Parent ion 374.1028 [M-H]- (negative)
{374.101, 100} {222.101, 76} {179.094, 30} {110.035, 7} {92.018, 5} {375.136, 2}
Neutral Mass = 375.1098
Formula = C17H18ClN5O3
Fragments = 179.094 C8H11N4O-; 110.035 C4H4N3O-
Smiles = c1cc(CC(=O)N2CCC(NC(=O)c3cc(C(N)=O)[nH]n3)C2)ccc1Cl
Instrument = Bruker timsTOF Pro 2
Collision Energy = stepped 20/40/60 eV
Ccs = 215.7
